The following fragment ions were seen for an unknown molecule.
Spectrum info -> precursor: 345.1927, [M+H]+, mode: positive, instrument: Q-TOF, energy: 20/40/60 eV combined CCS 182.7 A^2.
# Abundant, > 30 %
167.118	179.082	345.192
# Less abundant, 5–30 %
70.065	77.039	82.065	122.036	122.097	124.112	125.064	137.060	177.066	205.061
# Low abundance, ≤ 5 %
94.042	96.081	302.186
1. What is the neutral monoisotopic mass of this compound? 344.1848
2. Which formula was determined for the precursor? C18H25N4O3+
3. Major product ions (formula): 205.061 C10H9N2O3+; 179.082 C9H11N2O2+; 177.066 C9H9N2O2+; 124.112 C8H14N+; 77.039 C6H5+
4. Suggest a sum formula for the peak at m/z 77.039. C6H5+
5. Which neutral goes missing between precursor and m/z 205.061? C8H16N2
6. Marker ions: 77.039 = phenyl
7. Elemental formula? C18H24N4O3
8. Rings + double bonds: 9
9. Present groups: methoxy, tertiary amine, aniline nitrogen, benzene ring, piperidine
10. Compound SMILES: C1CN(C2CC2)CCC1Nc1nc(-c2ccc(OC)c(OC)c2)no1
